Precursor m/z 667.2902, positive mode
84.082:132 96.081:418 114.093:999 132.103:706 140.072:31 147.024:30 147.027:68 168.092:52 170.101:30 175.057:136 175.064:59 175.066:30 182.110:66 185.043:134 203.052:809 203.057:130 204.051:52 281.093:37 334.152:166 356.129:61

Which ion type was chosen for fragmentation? [2M+H]+. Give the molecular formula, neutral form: C18H23NO3S. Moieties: amide, alcohol, benzene ring, piperidine, thiophene. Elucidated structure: O=C(CCCc1csc2ccccc12)N1CCCC(O)(CO)C1. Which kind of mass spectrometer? Bruker timsTOF Pro 2. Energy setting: 60 eV.
